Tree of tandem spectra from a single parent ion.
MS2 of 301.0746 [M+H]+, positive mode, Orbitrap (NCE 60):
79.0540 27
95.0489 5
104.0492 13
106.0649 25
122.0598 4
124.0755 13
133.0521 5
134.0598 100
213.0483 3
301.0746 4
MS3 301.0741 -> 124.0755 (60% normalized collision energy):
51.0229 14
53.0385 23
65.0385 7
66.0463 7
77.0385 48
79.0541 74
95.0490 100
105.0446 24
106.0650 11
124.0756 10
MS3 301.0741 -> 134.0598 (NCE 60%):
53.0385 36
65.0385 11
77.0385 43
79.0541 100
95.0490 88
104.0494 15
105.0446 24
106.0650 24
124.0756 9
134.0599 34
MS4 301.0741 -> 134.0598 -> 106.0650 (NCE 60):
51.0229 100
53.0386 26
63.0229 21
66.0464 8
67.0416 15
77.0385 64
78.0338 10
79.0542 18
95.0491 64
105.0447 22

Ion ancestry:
C16H14ClN2O2+ -(C8H6ClNO)-> C8H8NO+ -(CO)-> C7H8N+
{"formula": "C16H13ClN2O2", "smiles": "Cc1ccc2oc(C(=O)Nc3cccc(Cl)c3C)cc2n1"}
